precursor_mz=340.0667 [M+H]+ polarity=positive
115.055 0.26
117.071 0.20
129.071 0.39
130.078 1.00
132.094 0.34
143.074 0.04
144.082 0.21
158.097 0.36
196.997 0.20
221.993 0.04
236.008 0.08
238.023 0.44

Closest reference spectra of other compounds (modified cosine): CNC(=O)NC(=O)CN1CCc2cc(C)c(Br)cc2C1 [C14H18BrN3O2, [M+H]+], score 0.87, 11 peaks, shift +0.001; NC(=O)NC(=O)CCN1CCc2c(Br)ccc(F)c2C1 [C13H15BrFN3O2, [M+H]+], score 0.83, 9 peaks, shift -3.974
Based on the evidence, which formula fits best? C14H18BrN3O2
Composition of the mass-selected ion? C14H19BrN3O2+
Rings/DBs: 7
What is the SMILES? Cc1cc(Br)c2c(c1)CN(CCC(=O)NC(N)=O)CC2
Which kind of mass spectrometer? Bruker timsTOF Pro 2
Which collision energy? 60 eV
Collision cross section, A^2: 173.7
